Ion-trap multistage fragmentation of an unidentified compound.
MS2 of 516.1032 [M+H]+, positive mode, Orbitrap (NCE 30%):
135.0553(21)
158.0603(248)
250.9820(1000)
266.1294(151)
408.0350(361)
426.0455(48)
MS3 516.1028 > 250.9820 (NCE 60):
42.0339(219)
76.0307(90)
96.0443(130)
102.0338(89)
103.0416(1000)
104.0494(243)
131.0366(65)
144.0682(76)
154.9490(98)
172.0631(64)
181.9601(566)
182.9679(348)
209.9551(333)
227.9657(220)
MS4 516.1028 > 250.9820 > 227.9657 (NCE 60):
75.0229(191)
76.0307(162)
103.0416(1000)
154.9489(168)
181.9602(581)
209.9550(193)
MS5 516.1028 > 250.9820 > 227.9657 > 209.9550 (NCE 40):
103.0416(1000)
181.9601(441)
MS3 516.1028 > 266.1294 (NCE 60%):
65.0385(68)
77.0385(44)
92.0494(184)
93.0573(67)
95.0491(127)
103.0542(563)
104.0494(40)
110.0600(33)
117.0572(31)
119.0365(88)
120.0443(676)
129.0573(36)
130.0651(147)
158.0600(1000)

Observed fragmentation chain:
C26H23BrN5O2+ -(C16H15N3O)-> C10H8BrN2O+
C26H23BrN5O2+ -(C10H7BrN2O)-> C16H16N3O+
Formula: C26H22BrN5O2
Smiles: C#CCN(Cc1cc2c(=O)nc(C)[nH]c2cc1Br)c1ccc(C(=O)NCc2cccnc2)cc1
